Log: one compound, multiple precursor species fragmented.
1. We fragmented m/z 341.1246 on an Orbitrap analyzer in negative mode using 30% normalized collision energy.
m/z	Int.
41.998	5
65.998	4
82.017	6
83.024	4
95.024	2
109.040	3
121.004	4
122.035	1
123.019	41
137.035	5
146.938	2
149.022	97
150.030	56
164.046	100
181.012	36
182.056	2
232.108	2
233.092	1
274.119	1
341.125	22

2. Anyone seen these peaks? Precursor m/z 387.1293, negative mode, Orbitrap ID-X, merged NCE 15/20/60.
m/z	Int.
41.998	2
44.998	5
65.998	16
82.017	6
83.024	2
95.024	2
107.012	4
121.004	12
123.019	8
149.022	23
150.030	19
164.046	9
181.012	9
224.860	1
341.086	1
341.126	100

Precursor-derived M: 342.1319 from 341.1246 as [M-H]-, 342.1311 from 387.1293 as [M+HCOO]-.
Question: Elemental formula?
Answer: C17H18N4O4
Question: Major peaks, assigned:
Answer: from the [M-H]- precursor, 164.046 C7H6N3O2-, 150.030 C6H4N3O2-, 149.022 C6H3N3O2-, 121.004 C5HN2O2-, 41.998 CNO-
Question: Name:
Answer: N-[(4-ETHOXYPHENYL)METHYL]-2-{3-METHYL-4-OXO-4H,5H-[1,2]OXAZOLO[5,4-D]PYRIMIDIN-5-YL}ACETAMIDE
Question: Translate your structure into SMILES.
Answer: c1cc(CNC(=O)Cn2cnc3onc(C)c3c2=O)ccc1OCC
